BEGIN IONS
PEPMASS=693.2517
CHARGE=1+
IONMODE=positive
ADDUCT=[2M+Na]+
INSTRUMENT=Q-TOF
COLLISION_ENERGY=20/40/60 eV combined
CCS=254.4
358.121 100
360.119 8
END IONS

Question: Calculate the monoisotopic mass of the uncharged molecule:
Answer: 335.1304
Question: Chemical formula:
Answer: C16H21N3O3S
